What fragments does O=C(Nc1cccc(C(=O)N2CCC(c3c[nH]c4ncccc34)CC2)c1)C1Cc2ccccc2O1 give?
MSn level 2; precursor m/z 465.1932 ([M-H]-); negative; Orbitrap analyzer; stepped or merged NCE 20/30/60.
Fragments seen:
119.0498  7 <C8H7O->, 143.0611  69 <C9H7N2->, 161.0716  3 <C9H9N2O->, 171.0923  4 <C11H11N2->, 178.0679  4, 319.1564  100 <C19H19N4O->, 465.1941  14 <C28H25N4O3->
